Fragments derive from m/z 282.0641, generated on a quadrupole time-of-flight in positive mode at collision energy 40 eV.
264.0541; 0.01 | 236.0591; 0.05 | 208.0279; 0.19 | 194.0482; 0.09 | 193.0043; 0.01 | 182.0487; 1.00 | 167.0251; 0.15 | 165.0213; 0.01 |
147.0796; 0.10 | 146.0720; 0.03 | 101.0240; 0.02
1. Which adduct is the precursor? [M+H]+
2. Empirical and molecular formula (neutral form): C12H12ClN3O3
3. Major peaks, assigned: 236.0591 C11H11ClN3O+, 208.0279 C9H7ClN3O+, 194.0482 C9H9ClN3+, 182.0487 C8H9ClN3+, 146.0720 C8H8N3+
4. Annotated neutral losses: CH2O2 (formic acid (or H2O + CO)) to 236.0591
5. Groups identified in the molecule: carboxylic acid; amide; benzene ring; imidazole; aryl chloride
6. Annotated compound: 3-[(5-chloro-1-methyl-1H-1,3-benzodiazol-2-yl)carbamoyl]propanoic acid
7. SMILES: N(C(=O)CCC(=O)O)c1nc2cc(Cl)ccc2n1C
